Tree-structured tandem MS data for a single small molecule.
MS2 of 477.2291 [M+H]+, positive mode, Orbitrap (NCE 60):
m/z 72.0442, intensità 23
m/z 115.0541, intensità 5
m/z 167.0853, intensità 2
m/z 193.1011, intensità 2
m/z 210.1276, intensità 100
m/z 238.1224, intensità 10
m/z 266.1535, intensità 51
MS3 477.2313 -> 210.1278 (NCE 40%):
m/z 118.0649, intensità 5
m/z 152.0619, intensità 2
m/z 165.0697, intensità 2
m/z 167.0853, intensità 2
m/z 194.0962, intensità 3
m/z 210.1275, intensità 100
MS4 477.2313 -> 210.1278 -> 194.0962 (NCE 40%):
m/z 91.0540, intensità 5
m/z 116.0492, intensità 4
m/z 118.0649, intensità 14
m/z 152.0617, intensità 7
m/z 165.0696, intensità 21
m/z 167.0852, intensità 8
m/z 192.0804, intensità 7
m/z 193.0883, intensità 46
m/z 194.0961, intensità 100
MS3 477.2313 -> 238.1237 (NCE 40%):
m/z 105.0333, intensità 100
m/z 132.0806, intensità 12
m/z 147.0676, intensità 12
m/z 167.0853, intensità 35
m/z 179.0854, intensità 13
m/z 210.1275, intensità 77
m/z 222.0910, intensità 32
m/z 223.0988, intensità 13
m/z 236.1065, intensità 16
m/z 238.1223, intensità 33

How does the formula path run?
C29H34ClN2O2+ -(C14H18ClNO2)-> C15H16N+ -(CH4)-> C14H12N+
C29H34ClN2O2+ -(C13H18ClNO)-> C16H16NO+
Anyone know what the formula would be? C29H33ClN2O2. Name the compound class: Benzene and substituted derivatives / Diphenylmethanes. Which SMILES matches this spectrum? CN(C)C(=O)C(CCN1CCC(O)(c2ccc(Cl)cc2)CC1)(c1ccccc1)c1ccccc1. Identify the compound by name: loperamide.
